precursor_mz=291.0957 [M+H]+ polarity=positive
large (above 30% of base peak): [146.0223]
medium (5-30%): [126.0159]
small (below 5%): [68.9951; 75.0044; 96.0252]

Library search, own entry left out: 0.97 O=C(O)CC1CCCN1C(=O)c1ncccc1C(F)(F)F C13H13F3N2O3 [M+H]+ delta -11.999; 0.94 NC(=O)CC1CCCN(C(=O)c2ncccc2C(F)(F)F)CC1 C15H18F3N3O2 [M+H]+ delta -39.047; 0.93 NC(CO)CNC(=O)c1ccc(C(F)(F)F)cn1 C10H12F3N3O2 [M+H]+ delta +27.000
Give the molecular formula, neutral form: C12H13F3N2O3
Which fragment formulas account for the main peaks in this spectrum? 146.0223 C6H3F3N+
Write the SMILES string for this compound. O=C(NCC1COCCO1)c1ncccc1C(F)(F)F
Exam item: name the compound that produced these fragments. N-[(1,4-dioxan-2-yl)methyl]-3-(trifluoromethyl)pyridine-2-carboxamide
Instrument: Bruker timsTOF Pro 2
CE: 60 eV
Collision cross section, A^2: 155.1
